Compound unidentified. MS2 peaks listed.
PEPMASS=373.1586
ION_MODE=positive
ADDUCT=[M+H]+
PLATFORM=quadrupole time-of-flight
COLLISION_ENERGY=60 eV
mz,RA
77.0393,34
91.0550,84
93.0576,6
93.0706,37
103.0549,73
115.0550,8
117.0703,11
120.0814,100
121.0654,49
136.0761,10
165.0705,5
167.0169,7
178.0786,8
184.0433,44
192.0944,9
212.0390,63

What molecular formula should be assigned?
C20H24N2O3S
Please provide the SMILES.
Cc1cc(S(N)(=O)=O)cc(C(=O)N2CCCCC2c2ccccc2)c1C
